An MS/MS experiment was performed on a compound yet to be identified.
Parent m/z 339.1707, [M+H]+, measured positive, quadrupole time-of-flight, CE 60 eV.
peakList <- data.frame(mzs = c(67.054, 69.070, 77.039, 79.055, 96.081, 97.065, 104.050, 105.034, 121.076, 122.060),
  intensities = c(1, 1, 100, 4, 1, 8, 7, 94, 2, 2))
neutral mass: 338.1630
precursor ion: C20H23N2O3+
fragments: 105.034 C7H5O+; 104.050 C7H6N+; 97.065 C6H9O+; 79.055 C6H7+; 77.039 C6H5+
diagnostic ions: 105.034 = benzoyl; 77.039 = phenyl
formula: C20H22N2O3
rdbe: 11
groups: amide; benzene ring
smiles: O=C(NCC1(NC(=O)c2ccccc2)CCOCC1)c1ccccc1
